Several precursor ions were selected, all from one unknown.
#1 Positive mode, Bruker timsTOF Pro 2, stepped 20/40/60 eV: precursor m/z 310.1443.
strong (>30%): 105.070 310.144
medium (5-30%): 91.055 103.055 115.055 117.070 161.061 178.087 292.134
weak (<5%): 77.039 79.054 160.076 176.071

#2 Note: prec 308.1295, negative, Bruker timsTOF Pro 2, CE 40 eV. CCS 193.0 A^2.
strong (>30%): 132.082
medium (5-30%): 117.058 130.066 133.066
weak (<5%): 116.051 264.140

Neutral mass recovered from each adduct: 309.1370 from 310.1443 as [M+H]+, 309.1368 from 308.1295 as [M-H]-.
1. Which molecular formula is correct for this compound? C19H19NO3
2. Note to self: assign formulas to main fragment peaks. from the [M-H]- precursor, 133.066 C9H9O-, 132.082 C9H10N-, 130.066 C9H8N-, 116.051 C8H6N-
3. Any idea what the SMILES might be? C(=O)(O)c1cccc2c1CCN(C(=O)C(C)c1ccccc1)C2
